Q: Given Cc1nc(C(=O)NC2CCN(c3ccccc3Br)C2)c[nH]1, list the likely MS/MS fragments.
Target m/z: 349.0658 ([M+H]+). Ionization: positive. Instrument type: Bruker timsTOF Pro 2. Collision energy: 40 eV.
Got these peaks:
241.034|11,
224.007|100,
183.976|42,
181.960|30,
145.089|28,
144.081|13,
130.065|11,
109.040|91
